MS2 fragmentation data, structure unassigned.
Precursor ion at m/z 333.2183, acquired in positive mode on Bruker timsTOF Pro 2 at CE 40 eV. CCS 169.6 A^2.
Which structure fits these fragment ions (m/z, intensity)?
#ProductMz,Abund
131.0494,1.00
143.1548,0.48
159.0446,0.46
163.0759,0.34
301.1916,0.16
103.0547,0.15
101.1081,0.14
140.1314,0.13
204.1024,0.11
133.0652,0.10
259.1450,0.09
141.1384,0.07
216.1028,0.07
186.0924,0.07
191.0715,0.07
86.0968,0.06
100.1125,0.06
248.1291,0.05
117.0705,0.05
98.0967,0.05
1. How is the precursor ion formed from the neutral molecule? [M+H]+
2. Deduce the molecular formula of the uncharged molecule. C19H28N2O3
3. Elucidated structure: COC(=O)c1ccccc1CCC(=O)N1CCCN(C(C)C)CC1
